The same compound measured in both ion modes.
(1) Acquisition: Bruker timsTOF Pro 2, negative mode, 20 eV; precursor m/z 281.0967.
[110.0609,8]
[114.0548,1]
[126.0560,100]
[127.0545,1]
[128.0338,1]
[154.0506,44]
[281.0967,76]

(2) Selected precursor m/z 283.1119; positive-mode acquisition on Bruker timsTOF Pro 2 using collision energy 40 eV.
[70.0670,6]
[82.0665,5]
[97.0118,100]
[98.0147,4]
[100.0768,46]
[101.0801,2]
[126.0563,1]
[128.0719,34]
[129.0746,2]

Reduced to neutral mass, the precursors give 282.1040 from 281.0967 as [M-H]-, 282.1046 from 283.1119 as [M+H]+.
Question: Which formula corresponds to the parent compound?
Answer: C13H18N2O3S
Question: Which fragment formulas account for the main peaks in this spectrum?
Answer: from the [M-H]- precursor, 154.0506 C7H8NO3-; 126.0560 C6H8NO2-; 110.0609 C6H8NO-
Question: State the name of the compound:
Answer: 1-({methyl[(thiophen-2-yl)methyl]carbamoyl}methyl)pyrrolidine-2-carboxylic acid
Question: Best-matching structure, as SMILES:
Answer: CN(Cc1cccs1)C(=O)CN1CCCC1C(=O)O
